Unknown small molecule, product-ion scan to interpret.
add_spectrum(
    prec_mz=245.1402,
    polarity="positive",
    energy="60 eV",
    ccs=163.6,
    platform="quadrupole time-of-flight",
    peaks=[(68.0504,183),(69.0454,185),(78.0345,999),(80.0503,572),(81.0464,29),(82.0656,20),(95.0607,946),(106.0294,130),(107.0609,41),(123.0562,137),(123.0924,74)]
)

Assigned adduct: [M+H]+. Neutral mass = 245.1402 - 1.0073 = 244.1329 Da.
Searched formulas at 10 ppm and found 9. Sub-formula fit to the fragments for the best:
C5H18ClFN8 +0.9 ppm, 12%
C13H16N4O +2.1 ppm, 100%
C10H17FN4O2 -2.6 ppm, 96%
C11H21N2O2P -4.7 ppm, 96%
C12H21ClN2O -5.4 ppm, 61%
Fragments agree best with C13H16N4O, which has 8 rings plus double bonds and a +2.1 ppm error.
Fragment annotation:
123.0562 C6H7N2O+, loss of C7H10N2
95.0607 C5H7N2+, loss of C8H10N2O
80.0503 C5H6N+, loss of C8H11N3O
78.0345 C5H4N+, loss of C8H13N3O
69.0454 C3H5N2+, loss of C10H12N2O
Fragment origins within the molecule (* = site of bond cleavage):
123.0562 *NC(=O)c1cccnc1
95.0607 *c1cnn(CC)c1
80.0503 *c1cccnc1
78.0345 *c1cccnc1
Spectrum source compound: CCn1cc(C(C)NC(=O)c2cccnc2)cn1, C13H16N4O.
